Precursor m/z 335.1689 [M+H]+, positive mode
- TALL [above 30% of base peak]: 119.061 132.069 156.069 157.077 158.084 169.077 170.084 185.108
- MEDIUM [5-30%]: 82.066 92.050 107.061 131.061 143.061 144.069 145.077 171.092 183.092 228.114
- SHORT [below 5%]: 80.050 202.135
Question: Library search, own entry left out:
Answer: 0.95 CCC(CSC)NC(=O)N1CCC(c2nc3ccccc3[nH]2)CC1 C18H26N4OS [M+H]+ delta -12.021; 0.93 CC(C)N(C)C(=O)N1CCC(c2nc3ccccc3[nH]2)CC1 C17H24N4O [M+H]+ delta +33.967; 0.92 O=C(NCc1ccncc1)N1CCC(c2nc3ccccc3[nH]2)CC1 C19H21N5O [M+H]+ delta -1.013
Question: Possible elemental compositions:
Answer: C17H20F2N4O (+3.3 ppm), C8H24ClFN8O3 (-8.3 ppm), C12H23FN6O2S (+8.7 ppm), C11H25ClF2N4O3 (+9.9 ppm); 36 CHNOPSFCl formulas within 10 ppm
Question: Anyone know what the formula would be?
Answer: C17H20F2N4O
Question: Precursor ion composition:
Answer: C17H21F2N4O+
Question: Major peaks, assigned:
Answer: 185.108 C9H14FN2O+, 158.084 C10H10N2+, 157.077 C7H10FN2O+
Question: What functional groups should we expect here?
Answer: urea, benzene ring, piperidine, imidazole
Question: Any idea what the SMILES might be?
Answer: C1CN(C(=O)NC2CC(F)(F)C2)CCC1c1nc2ccccc2[nH]1
Question: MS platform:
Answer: Bruker timsTOF Pro 2
Question: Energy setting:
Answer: 60 eV
Question: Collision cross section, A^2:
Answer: 177.3
